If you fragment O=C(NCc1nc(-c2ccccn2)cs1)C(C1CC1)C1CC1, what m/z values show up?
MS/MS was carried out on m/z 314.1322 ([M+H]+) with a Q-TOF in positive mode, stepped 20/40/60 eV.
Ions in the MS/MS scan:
67.0548   18%
93.0708   9%
95.0864   50%
135.0147   99%
175.0333   100%
192.0599   46%
218.0389   28%
314.1326   59%
CCS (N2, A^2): 176.6
